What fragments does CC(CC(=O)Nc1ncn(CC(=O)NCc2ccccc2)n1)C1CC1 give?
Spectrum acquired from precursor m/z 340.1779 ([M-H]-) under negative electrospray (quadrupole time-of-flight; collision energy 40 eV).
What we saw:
strong (>30%): 151.088 126.093 97.053 83.037
medium (5-30%): 193.108 68.027
CCS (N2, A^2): 190.5
